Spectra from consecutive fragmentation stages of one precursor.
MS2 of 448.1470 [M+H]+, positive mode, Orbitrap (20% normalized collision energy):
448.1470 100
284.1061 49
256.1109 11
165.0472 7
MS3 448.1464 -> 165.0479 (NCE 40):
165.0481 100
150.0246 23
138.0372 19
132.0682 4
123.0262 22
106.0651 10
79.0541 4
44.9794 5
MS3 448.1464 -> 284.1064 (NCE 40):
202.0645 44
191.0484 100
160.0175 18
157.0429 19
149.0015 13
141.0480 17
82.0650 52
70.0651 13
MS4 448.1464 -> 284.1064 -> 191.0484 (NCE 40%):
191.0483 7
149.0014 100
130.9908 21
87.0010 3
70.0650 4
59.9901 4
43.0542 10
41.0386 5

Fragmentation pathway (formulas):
C20H26N5O3S2+ -(C12H17N3O3S)-> C8H9N2S+
C20H26N5O3S2+ -(C8H8N2S)-> C12H18N3O3S+ -(C6H7N)-> C6H11N2O3S+
- Empirical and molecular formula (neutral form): C20H25N5O3S2
- Deduced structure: Cc1ccc2nc(NC(=O)C3CCN(S(=O)(=O)c4cn(C(C)C)cn4)CC3)sc2c1
- Name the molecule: N-(6-METHYL-1,3-BENZOTHIAZOL-2-YL)-1-{[1-(PROPAN-2-YL)-1H-IMIDAZOL-4-YL]SULFONYL}PIPERIDINE-4-CARBOXAMIDE
